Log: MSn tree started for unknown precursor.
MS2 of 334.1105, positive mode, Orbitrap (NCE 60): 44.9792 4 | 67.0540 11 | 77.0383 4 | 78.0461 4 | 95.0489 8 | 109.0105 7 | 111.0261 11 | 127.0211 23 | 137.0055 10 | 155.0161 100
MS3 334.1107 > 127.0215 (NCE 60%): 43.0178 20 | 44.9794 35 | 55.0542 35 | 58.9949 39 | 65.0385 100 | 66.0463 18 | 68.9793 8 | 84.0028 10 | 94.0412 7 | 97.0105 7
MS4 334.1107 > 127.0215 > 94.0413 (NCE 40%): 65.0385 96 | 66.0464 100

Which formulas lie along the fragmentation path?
C17H20NO4S+ -(C11H13NO3)-> C6H7OS+ -(HS)-> C6H6O+
ADDUCT: [M+H]+
FORMULA: C17H19NO4S
SMILES: Cc1sc(C(=O)O)cc1CN(C)CC1COc2ccccc2O1
